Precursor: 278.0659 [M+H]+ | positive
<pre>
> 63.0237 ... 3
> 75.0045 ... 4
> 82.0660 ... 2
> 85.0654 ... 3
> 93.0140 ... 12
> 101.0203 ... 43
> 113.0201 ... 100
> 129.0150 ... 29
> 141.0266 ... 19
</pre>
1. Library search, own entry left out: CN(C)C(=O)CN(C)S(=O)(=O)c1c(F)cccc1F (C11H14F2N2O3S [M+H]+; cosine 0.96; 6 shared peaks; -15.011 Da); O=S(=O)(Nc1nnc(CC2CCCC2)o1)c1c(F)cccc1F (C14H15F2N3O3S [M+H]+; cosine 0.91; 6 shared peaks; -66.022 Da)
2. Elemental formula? C11H13F2NO3S
3. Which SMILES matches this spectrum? O=S(=O)(NCC1CCCO1)c1c(F)cccc1F
4. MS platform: Bruker timsTOF Pro 2
5. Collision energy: 60 eV
6. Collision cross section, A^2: 151.9
